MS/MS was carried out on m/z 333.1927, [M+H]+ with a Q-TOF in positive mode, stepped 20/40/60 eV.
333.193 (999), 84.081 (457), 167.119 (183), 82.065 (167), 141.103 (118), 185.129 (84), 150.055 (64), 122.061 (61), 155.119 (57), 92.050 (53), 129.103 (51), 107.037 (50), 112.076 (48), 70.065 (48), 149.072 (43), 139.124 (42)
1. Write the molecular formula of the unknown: C17H24N4O3
2. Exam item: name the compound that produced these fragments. 5-methoxy-4-methyl-N-[1-(1-methyl-2-oxopiperidin-3-yl)azetidin-3-yl]pyridine-3-carboxamide
3. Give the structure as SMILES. C1(=O)C(N2CC(NC(=O)c3cncc(OC)c3C)C2)CCCN1C
